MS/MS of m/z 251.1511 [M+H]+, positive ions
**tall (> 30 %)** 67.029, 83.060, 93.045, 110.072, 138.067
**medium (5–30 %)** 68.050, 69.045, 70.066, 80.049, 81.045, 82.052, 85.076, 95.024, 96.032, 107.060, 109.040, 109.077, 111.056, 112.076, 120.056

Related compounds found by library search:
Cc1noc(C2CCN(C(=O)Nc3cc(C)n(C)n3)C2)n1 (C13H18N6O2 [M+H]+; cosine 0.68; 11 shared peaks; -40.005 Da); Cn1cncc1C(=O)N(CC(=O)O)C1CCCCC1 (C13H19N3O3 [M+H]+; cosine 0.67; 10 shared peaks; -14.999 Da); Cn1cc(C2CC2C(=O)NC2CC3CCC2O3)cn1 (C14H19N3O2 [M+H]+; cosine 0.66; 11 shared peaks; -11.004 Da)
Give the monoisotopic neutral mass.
250.1430
What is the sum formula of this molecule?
C12H18N4O2
Deduced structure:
CCOc1cncc(N2CCN(C(C)=O)CC2)n1
Any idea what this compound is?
1-[4-(6-ethoxypyrazin-2-yl)piperazin-1-yl]ethan-1-one
Which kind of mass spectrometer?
Bruker timsTOF Pro 2
Energy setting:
60 eV
CCS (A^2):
162.0
